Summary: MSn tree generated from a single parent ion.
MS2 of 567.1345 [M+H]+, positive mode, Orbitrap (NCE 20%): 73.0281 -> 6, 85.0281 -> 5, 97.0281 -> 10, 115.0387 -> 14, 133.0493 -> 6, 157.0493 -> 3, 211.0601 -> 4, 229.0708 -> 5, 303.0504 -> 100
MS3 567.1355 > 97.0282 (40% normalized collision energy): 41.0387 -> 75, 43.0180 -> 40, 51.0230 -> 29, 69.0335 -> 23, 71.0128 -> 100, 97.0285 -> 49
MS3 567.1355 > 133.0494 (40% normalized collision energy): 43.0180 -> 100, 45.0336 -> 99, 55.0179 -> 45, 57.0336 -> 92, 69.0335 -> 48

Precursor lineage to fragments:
C25H27O15+ -(C20H22O13)-> C5H5O2+
C25H27O15+ -(C20H18O11)-> C5H9O4+
Formula	C25H26O15
Class	Flavonoids / Flavonoid glycosides
Smiles	O=c1c(OC2OC(CO)C(O)C2OC2OCC(O)C(O)C2O)c(-c2ccc(O)c(O)c2)oc2cc(O)cc(O)c12
Name	Quercetin 3-xylosyl-(1->2)-alpha-L-arabinofuranoside
